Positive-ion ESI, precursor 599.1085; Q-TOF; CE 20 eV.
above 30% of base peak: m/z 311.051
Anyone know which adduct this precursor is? [2M+Na]+. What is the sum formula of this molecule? C11H16N2O3S2. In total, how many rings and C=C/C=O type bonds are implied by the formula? 5.
